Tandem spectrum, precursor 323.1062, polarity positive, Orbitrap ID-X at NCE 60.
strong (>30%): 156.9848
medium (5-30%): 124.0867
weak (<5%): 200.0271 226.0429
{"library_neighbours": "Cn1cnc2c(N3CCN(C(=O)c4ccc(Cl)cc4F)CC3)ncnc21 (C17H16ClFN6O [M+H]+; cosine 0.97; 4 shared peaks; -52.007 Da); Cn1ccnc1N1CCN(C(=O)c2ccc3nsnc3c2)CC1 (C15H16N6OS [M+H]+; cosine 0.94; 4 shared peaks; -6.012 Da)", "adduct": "[M+H]+", "neutral_mass": "322.0997", "candidate_formulas": "C9H17F3N2O7 (+0.4 ppm), C15H16ClFN4O (-2.3 ppm), C9H21Cl2FN4O3 (+4.5 ppm), C20H15FO3 (-5.0 ppm); 38 CHNOPSFCl formulas within 5 ppm", "formula": "C15H16ClFN4O", "fragments": "156.9848 C7H3ClFO+, 124.0867 C6H10N3+", "smiles": "Cn1ccnc1N1CCN(C(=O)c2c(F)cccc2Cl)CC1"}
